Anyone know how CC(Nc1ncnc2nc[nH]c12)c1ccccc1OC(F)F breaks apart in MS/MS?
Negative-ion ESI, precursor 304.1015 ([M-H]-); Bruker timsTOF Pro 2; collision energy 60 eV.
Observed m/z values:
SMALL (<5%): [119.0367 [C5H3N4-]]
MEDIUM (5-30%): [92.0252, 107.0364, 144.0310 [C6H2N5-], 160.0621 [C7H6N5-], 106.0285, 90.0094, 93.0349 [C6H5O-]]
LARGE (>30%): [134.0471 [C5H4N5-], 132.0312 [C5H2N5-], 133.0391, 117.0201 [C5HN4-]]
